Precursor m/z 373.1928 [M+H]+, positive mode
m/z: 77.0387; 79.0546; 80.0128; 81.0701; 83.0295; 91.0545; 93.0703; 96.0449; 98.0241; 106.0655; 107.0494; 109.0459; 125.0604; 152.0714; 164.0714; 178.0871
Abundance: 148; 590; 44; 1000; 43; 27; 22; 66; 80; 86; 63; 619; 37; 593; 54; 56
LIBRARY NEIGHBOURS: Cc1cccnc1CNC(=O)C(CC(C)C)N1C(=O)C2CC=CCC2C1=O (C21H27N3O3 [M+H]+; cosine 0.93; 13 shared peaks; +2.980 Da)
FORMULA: C21H25FN2O3
FRAGMENTS: 109.0459 C7H6F+, 106.0655 C7H8N+, 81.0701 C6H9+, 79.0546 C6H7+, 77.0387 C6H5+
SMILES: CC(C)CC(C(=O)NCc1ccccc1F)N1C(=O)C2CC=CCC2C1=O
NAME: 2-(1,3-dioxo-2,3,3a,4,7,7a-hexahydro-1H-isoindol-2-yl)-N-[(2-fluorophenyl)methyl]-4-methylpentanamide
INSTRUMENT: Bruker timsTOF Pro 2
COLLISION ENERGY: 60 eV
CCS: 187.7
